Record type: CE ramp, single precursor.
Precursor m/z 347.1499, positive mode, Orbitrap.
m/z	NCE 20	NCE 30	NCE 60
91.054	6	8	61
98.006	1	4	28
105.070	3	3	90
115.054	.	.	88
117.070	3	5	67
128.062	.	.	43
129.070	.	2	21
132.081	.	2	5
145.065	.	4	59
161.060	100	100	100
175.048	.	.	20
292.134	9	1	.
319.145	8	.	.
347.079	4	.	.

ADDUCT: [M+H]+
FRAGMENTS: 161.060 C10H9O2+; 145.065 C10H9O+; 129.070 C10H9+; 128.062 C10H8+; 117.070 C9H9+; 115.054 C9H7+; 105.070 C8H9+; 91.054 C7H7+
FORMULA: C20H18N4O2
SMILES: Cc1ccc2c(Cn3nnnc3CCc3ccccc3)cc(=O)oc2c1
